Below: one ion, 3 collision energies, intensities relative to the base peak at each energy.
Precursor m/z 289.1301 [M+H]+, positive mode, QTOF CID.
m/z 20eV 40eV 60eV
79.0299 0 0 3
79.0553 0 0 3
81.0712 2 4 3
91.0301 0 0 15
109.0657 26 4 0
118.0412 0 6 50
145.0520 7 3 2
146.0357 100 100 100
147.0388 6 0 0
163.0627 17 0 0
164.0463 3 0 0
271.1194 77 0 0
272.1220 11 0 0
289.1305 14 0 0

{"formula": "C14H16N4O3", "smiles": "O=C(NC1CCCCC1C(=O)O)c1cnn2cccnc12", "name": "rac-(1R,2S)-2-{pyrazolo[1,5-a]pyrimidine-3-amido}cyclohexane-1-carboxylic acid"}
